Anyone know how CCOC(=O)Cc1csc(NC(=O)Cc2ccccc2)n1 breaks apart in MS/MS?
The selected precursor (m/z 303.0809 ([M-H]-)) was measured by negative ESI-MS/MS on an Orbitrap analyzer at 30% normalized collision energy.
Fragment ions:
185.0382: 100 C7H9N2O2S-
303.0802: 19 C15H15N2O3S-
138.9965: 15 C5H3N2OS-
158.0273: 12 C6H8NO2S-
57.9752: 8
117.0340: 6 C8H5O-
159.0557: 4
91.0548: 3 C7H7-
